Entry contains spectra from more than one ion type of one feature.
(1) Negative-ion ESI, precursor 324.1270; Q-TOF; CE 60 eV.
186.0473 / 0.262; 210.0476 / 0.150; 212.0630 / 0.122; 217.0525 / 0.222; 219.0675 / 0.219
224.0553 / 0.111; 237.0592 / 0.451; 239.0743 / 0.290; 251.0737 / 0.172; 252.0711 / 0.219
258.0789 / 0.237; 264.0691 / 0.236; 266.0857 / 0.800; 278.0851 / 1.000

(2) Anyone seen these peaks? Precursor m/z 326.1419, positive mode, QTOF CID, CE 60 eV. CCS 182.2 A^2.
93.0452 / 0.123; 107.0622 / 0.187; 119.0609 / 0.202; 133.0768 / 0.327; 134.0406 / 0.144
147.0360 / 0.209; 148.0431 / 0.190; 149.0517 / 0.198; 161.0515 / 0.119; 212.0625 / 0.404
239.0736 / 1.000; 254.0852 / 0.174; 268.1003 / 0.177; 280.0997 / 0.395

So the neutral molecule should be 325.1343 from 324.1270 as [M-H]-; 325.1346 from 326.1419 as [M+H]+.
Determine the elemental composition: C17H16FN5O
Identify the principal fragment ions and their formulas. from the [M-H]- precursor, 278.0851 C15H9FN5-; 266.0857 C14H9FN5-; 258.0789 C15H8N5-; 239.0743 C13H8FN4-; 237.0592 C13H6FN4-
Chemical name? 6-fluoro-N-[6-(morpholin-4-yl)pyridin-3-yl]quinazolin-4-amine
Enter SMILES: Fc1ccc2ncnc(Nc3ccc(N4CCOCC4)nc3)c2c1
